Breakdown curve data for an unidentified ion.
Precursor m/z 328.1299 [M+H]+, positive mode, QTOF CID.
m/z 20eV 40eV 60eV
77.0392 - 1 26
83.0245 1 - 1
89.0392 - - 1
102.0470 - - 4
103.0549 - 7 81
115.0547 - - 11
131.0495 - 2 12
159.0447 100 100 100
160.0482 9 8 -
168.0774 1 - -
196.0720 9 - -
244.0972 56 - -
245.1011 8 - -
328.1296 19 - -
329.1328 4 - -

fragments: 244.0972 C14H14NO3+, 159.0447 C10H7O2+, 131.0495 C9H7O+, 115.0547 C9H7+, 103.0549 C8H7+, 77.0392 C6H5+
formula: C17H17N3O4
smiles: Cc1noc(C2CC(O)CN2C(=O)c2oc3ccccc3c2C)n1
